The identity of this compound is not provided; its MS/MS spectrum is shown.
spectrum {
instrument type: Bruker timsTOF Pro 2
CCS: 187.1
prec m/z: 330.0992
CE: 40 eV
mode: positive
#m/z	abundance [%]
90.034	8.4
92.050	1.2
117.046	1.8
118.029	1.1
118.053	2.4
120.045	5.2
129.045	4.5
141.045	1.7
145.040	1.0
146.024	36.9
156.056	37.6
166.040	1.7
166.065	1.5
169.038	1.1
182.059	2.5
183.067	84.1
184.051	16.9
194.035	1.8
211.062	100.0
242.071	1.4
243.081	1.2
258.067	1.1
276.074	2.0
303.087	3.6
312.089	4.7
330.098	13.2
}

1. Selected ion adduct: [M+H-NH3]+
2. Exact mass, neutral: 346.1178
3. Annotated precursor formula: C18H12N5O2+
4. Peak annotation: 211.062 C11H7N4O+; 183.067 C10H7N4+; 156.056 C9H6N3+
5. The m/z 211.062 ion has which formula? C11H7N4O+
6. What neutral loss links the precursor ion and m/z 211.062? C7H5NO
7. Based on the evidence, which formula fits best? C18H14N6O2
8. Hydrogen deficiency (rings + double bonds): 15
9. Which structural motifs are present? amide; nitrile; benzene ring; pyrazole
10. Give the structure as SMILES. Nc1c(C#N)cnn1-c1cccc(C(=O)Nc2ccccc2C(N)=O)c1
